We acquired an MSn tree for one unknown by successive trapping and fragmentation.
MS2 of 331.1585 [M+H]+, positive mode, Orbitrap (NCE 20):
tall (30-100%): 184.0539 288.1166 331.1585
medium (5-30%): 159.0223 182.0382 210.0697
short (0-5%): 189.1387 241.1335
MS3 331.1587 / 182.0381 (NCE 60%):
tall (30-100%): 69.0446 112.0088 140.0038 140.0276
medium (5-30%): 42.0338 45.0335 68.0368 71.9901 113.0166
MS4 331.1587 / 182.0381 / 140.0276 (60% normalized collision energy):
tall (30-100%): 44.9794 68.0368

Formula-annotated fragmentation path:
C17H23N4OS+, minus C10H15N gives C7H8N3OS+, minus C2H2O gives C5H6N3S+
{"formula": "C17H22N4OS", "smiles": "c1sc(NC)nc1C(=O)N1CCN(c2cccc(C)c2C)CC1"}
